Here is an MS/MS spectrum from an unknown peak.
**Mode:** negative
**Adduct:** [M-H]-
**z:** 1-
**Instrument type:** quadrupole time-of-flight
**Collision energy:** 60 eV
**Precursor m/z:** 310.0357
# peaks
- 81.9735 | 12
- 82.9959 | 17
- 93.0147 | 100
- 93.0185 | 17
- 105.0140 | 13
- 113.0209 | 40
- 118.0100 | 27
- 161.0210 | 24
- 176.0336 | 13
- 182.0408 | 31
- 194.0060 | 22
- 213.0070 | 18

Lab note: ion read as [M-H]-, so M = 310.0357 + 1.0073 = 311.0430 Da.
How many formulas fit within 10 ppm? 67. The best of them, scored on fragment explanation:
C14H11F2NO3S +0.7 ppm, 100%
C7H11F2N7OS2 -1.5 ppm, 93%
C9H12ClF2N5OS +3.4 ppm, 100%
C9H6F5N5O2 -3.8 ppm, 91%
C8H12F2N5O2PS +4.0 ppm, 96%
Tied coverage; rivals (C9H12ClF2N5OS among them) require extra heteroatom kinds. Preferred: C14H11F2NO3S, +0.7 ppm, RDBE 9.
Explaining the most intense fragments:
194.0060 C9H2F2NO2-, loss of C5H8OS
118.0100 C7HFN-, loss of C7H9FO3S
113.0209 C6H3F2-, loss of C8H7NO3S
105.0140 C7H2F-, loss of C7H8FNO3S
93.0147 C6H2F-, loss of C8H8FNO3S
82.9959 C4H3S-, loss of C10H7F2NO3
Substructure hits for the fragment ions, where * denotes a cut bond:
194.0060 *C(=O)NC(C(*)=O)c1cc(F)ccc1F
113.0209 *c1cc(F)ccc1F
82.9959 *c1ccsc1
Solution: methyl 2-(2,5-difluorophenyl)-2-[(thiophen-3-yl)formamido]acetate (C14H11F2NO3S), SMILES COC(=O)C(NC(=O)c1ccsc1)c1cc(F)ccc1F.
